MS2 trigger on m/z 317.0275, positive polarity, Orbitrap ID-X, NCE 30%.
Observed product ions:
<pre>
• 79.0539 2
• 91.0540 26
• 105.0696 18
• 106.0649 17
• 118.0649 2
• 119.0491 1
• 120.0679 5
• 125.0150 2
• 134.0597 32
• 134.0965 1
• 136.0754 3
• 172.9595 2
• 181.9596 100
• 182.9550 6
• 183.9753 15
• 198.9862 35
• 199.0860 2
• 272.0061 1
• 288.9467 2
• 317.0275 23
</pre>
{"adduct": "[M+H]+", "formula": "C15H13BrN2O", "smiles": "O=C(Cc1ccccc1)NN=Cc1ccc(Br)cc1"}
